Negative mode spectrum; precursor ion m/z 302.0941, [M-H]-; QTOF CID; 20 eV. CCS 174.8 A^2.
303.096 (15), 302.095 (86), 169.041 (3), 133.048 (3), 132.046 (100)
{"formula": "C18H13N3O2", "groups": "amide, benzene ring, pyridine, furan", "smiles": "Cc1ccc2oc(C(=O)Nc3cccc4cnccc34)cc2n1", "name": "N-(isoquinolin-5-yl)-5-methylfuro[3,2-b]pyridine-2-carboxamide"}
